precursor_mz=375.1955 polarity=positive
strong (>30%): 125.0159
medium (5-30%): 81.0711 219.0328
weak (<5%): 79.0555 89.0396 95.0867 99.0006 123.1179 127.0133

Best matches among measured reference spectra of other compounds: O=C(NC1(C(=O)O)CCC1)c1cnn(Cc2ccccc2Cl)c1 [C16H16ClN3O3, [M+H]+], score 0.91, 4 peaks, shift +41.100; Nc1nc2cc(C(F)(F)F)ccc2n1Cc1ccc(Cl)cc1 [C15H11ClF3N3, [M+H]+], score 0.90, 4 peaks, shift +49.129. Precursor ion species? [M+H]+. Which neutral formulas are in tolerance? C20H27ClN4O (+2.4 ppm), C16H33F2O3PS (+7.0 ppm), C14H32Cl2N4O3 (+8.2 ppm); 72 CHNOPSFCl formulas within 10 ppm. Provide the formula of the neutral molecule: C20H27ClN4O. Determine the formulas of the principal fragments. 219.0328 C11H8ClN2O+; 125.0159 C7H6Cl+; 81.0711 C6H9+. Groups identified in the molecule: amide; secondary amine; benzene ring; piperidine; pyrazole; aryl chloride. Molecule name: 1-[(2-chlorophenyl)methyl]-N-(2,2,6,6-tetramethylpiperidin-4-yl)-1H-pyrazole-4-carboxamide. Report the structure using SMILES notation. CC1(C)CC(NC(=O)c2cnn(Cc3ccccc3Cl)c2)CC(C)(C)N1. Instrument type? Bruker timsTOF Pro 2. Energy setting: 60 eV. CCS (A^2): 196.8.
